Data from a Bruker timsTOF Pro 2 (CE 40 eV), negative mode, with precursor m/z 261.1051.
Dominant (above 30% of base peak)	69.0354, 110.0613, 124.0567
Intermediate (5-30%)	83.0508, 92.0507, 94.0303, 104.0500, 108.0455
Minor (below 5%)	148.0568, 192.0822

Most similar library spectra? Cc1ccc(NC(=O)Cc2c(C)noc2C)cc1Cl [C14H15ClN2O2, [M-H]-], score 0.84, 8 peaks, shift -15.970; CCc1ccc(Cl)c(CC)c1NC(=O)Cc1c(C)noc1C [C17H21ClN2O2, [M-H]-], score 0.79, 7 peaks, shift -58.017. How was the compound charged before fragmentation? [M-H]-. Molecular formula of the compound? C14H15FN2O2. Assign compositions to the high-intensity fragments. 124.0567 C7H7FN-; 110.0613 C6H8NO-; 92.0507 C6H6N-. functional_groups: amide; benzene ring; aryl fluoride. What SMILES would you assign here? Cc1ccc(NC(=O)Cc2c(C)noc2C)cc1F.
